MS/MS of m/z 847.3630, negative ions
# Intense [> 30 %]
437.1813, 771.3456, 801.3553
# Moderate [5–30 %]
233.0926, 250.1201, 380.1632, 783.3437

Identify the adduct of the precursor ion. [M+HCOO]-
What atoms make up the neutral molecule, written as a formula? C40H50N8O10
Which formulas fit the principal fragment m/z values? 801.3553 C40H49N8O10-, 783.3437 C40H47N8O9-, 771.3456 C39H47N8O9-, 250.1201 C12H16N3O3-, 233.0926 C12H13N2O3-
Enter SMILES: CC(NC(=O)C(N)Cc1ccc(O)cc1)C(=O)NC(Cc1ccccc1)C(=O)NCC(=O)NC(Cc1ccc(O)cc1)C(=O)N1CCCC1C(=O)NC(CO)C(N)=O
Proposed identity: Dermorphin
Documented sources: Agalychnis callidryas
MS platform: Orbitrap ID-X
CE: NCE 20%
